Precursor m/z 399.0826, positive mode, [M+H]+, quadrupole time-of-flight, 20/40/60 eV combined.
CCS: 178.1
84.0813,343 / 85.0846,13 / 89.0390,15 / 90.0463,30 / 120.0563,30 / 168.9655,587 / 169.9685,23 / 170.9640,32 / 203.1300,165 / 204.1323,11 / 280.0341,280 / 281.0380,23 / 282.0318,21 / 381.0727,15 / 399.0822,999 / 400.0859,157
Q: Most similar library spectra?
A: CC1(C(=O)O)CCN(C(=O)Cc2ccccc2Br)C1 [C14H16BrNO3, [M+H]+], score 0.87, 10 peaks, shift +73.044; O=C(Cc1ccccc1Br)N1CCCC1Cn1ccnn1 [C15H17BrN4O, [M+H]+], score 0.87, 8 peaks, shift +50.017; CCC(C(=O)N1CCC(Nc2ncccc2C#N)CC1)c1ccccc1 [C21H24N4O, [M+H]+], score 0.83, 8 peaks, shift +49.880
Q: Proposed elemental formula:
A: C19H19BrN4O
Q: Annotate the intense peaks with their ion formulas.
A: 280.0341 C13H15BrNO+, 168.9655 C7H6Br+, 84.0813 C5H10N+
Q: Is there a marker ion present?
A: 84.0813 = tetrahydropyridinium (piperidine type)
Q: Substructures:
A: amide, nitrile, benzene ring, pyridine, piperidine, aryl bromide
Q: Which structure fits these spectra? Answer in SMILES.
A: N#Cc1ccc(NC2CCN(C(=O)Cc3ccc(Br)cc3)CC2)nc1
